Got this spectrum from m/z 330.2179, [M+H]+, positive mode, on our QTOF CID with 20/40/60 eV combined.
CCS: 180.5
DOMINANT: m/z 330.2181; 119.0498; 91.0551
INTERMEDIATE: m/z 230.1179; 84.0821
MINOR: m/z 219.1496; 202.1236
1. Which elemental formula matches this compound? C19H27N3O2
2. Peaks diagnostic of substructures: 84.0821 = tetrahydropyridinium (piperidine type)
3. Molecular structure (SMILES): Cc1ccc(C(=O)N2CCCC(C(=O)N3CCCC(N)C3)C2)cc1
